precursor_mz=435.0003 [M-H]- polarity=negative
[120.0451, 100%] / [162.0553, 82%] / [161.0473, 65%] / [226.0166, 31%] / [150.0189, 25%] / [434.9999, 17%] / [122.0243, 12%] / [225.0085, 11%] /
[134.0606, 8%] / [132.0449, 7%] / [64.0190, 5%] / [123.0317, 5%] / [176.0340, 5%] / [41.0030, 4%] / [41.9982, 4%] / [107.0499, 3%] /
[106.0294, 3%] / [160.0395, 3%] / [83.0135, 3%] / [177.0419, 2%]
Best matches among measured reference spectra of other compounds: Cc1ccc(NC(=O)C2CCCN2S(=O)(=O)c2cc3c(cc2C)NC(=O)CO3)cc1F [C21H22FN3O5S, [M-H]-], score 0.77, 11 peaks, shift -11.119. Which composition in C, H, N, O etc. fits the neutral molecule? C18H17BrN2O4S. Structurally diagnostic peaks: 41.9982 = cyanate. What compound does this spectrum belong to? 6-[(6-bromo-3,4-dihydroquinolin-1(2H)-yl)sulfonyl]-7-methyl-2H-1,4-benzoxazin-3(4H)-one. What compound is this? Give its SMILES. Cc1cc2c(cc1S(=O)(=O)N1CCCc3cc(Br)ccc31)NC(=O)CO2. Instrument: Orbitrap ID-X, MSn scans merged into one pseudo-MS2. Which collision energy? merged NCE 20/30/40/60.
